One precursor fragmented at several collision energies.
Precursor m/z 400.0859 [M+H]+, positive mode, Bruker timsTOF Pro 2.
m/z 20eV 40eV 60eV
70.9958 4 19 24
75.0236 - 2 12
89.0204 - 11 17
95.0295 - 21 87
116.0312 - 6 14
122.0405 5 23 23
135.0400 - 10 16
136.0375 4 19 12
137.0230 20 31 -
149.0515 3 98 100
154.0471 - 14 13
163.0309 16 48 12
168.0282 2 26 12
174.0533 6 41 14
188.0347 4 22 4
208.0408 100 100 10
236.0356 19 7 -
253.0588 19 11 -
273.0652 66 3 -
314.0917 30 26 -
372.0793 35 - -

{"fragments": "314.0917 C14H12F4N3O+, 273.0652 C12H9F4N2O+, 253.0588 C12H8F3N2O+, 163.0309 C8H4FN2O+, 149.0515 C8H6FN2+, 136.0375 C5H5F3N+, 116.0312 C5H4F2N+, 95.0295 C6H4F+", "formula": "C16H13F4N5OS", "smiles": "Fc1cccc(-c2noc(C3(C(F)(F)F)CCN(Cc4cnns4)C3)n2)c1"}
